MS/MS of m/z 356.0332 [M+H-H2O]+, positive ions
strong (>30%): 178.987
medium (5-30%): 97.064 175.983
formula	C13H15ClF3NO4S
rdbe	5
name	4-chloro-N-[(3-hydroxy-2-methyloxolan-3-yl)methyl]-2-(trifluoromethyl)benzene-1-sulfonamide
smiles	C(F)(F)(F)c1cc(Cl)ccc1S(=O)(=O)NCC1(O)CCOC1C
instrument	Bruker timsTOF Pro 2
collision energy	60 eV
ccs	167.4
